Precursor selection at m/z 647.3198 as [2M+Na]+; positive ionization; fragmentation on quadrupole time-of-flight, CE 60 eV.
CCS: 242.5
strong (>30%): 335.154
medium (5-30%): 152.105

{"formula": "C16H22F2N2O2", "smiles": "O=C(NCCc1ccc(F)cc1F)N1CCCCC1CCO"}
